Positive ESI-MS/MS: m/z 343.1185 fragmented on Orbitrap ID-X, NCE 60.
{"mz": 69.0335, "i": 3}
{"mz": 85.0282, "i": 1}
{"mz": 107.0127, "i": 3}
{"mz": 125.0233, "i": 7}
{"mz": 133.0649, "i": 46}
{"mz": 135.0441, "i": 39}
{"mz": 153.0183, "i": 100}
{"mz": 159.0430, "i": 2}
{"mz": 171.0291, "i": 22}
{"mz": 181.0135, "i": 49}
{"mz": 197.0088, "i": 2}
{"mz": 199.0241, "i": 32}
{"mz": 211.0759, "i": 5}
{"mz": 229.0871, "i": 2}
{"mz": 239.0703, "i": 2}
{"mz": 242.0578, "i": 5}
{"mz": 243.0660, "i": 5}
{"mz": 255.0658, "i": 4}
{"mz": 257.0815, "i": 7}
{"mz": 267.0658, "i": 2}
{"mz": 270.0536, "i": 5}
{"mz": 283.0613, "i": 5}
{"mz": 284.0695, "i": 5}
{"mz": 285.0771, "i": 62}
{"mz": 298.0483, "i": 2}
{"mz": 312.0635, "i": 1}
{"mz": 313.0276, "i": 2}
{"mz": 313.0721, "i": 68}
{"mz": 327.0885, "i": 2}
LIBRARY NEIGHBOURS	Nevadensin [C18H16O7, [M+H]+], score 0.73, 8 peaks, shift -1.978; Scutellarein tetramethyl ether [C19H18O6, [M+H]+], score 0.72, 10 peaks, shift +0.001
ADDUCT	[M+H]+
CANDIDATE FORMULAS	C12H24ClN2O5P (+0.3 ppm), C13H24Cl2N2O4 (-0.3 ppm), C19H18O6 (+2.6 ppm), C15H17F3N4S (-4.0 ppm), C13H19FN6S2 (+4.6 ppm); 41 CHNOPSFCl formulas within 5 ppm
FORMULA	C19H18O6
FRAGMENTS	313.0721 C17H13O6+; 285.0771 C16H13O5+; 153.0183 C7H5O4+
NP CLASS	Shikimates and Phenylpropanoids > Flavonoids > Flavones
NAME	6-Demethoxytangeretin
SMILES	COc1ccc(-c2cc(=O)c3c(OC)cc(OC)c(OC)c3o2)cc1
MAIN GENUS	Citrus
